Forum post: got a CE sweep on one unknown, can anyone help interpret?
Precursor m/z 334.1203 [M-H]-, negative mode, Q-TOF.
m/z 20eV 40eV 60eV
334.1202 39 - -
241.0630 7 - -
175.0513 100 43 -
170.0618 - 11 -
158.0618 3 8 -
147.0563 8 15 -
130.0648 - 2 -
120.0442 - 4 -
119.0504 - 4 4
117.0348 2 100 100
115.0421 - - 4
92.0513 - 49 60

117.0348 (C8H5O-) becomes the base peak at high energy, while 175.0513 (C9H7N2O2-) holds that role at low energy.
fragments	175.0513 C9H7N2O2-, 170.0618 C11H8NO-, 147.0563 C8H7N2O-, 117.0348 C8H5O-, 92.0513 C6H6N-
formula	C19H17N3O3
smiles	c1ccccc1-c1nc(C)c(C(=O)NCC(=O)Nc2ccccc2)o1
name	2-[(4-methyl-2-phenyl-1,3-oxazol-5-yl)formamido]-N-phenylacetamide
